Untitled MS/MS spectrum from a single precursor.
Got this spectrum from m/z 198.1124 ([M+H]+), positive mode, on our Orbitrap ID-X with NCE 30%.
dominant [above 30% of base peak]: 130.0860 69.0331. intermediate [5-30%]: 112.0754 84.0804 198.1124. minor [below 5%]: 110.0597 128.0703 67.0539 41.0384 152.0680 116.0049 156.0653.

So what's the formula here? C10H15NO3. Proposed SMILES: C1(C(=O)O)CCN(C(=O)C2CC2)CC1.
